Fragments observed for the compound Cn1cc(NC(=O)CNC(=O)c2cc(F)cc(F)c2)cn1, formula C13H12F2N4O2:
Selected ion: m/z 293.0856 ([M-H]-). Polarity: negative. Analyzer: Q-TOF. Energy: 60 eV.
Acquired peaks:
>30% at m/z 73.009, 93.015.
5-30% at m/z 112.019, 113.021.
<5% at m/z 72.002, 81.033, 132.027.
